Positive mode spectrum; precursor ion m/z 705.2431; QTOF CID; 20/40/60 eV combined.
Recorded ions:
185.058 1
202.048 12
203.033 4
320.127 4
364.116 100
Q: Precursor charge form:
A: [2M+Na]+
Q: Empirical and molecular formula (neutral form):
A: C19H19NO5
Q: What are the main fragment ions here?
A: 364.116 C19H19NNaO5+; 320.127 C18H19NNaO3+; 203.033 C11H7O4+; 202.048 C9H9NNaO3+
Q: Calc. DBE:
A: 11
Q: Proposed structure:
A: Cc1cc(C)cc(C(NC(=O)c2cccc3c2OCCO3)C(=O)O)c1
Q: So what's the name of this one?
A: 2-[(2,3-dihydro-1,4-benzodioxin-5-yl)formamido]-2-(3,5-dimethylphenyl)acetic acid
